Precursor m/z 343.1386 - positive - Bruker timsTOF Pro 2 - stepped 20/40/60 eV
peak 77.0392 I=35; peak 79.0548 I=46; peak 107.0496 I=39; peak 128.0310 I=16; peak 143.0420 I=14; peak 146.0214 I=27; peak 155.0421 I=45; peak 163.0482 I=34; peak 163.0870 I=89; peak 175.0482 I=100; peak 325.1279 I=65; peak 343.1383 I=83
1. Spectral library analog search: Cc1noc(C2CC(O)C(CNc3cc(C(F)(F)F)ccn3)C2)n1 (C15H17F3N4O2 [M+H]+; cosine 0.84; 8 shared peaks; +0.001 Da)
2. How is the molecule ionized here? [M+H]+
3. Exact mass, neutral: 342.1304
4. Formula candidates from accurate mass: C10H15FN10O3 (+0.2 ppm), C15H17F3N4O2 (+2.8 ppm), C17H26O3S2 (-3.0 ppm); 67 CHNOPSFCl formulas within 10 ppm
5. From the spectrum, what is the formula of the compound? C15H17F3N4O2
6. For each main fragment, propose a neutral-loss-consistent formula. 325.1279 C15H16F3N4O+, 175.0482 C7H6F3N2+, 163.0870 C9H11N2O+, 163.0482 C6H6F3N2+, 155.0421 C7H5F2N2+, 146.0214 C6H3F3N+, 128.0310 C6H4F2N+, 79.0548 C6H7+
7. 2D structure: Cc1noc(C2CC(O)C(CNc3cccc(C(F)(F)F)n3)C2)n1
